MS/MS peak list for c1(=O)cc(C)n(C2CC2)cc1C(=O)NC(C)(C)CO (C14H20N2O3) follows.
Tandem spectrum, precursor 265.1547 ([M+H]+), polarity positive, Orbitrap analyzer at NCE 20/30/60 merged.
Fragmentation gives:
strong (>30%): 193.0971 [C10H13N2O2+] 194.0811 [C10H12NO3+]
medium (5-30%): 41.0384 [C3H5+] 175.0867 [C10H11N2O+] 176.0708 [C10H10NO2+] 247.1442 [C14H19N2O2+] 265.1548 [C14H21N2O3+]
